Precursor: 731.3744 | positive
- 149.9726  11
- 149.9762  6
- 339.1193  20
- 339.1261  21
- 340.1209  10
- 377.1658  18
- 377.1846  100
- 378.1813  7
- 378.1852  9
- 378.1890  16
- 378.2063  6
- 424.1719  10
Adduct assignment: [2M+Na]+. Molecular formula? C21H26N2O3. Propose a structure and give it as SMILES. CCC1(c2ccc(NC(=O)C3C4CCCCC43)cc2)CCC(=O)NC1=O. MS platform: Bruker timsTOF Pro 2. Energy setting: 60 eV.
